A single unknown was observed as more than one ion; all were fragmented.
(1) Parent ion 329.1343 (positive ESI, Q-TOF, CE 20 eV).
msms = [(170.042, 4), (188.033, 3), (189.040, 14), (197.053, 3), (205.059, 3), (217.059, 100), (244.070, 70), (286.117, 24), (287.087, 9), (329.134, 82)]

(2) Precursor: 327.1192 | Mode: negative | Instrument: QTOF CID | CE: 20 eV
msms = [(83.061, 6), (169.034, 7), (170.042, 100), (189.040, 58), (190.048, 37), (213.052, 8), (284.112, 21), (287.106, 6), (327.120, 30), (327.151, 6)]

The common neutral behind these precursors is 328.1270 from 329.1343 as [M+H]+, 328.1265 from 327.1192 as [M-H]-.
FORMULA: C13H15F3N6O
FRAGMENTS: from the [M-H]- precursor, 287.106 C13H12FN6O-, 213.052 C9H5N6O-, 170.042 C8H6F2NO-
SMILES: CCCn1nnnc1Cn1nc(C2CC2)cc(C(F)(F)F)c1=O
